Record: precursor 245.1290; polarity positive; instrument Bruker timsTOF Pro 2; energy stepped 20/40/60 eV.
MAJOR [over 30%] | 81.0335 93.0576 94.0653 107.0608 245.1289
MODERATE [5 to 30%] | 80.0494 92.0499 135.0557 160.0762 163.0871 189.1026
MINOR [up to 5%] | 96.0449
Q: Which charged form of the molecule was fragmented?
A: [M+H]+
Q: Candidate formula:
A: C14H16N2O2
Q: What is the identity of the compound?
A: N-[(furan-2-yl)methyl]-N-[(pyridin-3-yl)methyl]propanamide
Q: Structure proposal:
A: CCC(=O)N(Cc1cccnc1)Cc1ccco1
